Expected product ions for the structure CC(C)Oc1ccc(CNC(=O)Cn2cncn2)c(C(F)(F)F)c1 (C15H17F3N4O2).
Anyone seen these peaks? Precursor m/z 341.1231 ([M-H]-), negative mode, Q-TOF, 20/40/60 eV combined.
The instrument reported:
68.026 : 0.15 C2H2N3-, 82.042 : 0.04 C3H4N3-, 149.028 : 0.02, 160.014 : 0.04, 186.018 : 0.46 C8H3F3NO-, 215.020 : 0.24, 258.075 : 0.15 C12H11F3NO2-, 341.123 : 1.00 C15H16F3N4O2-
Collision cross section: 182.7
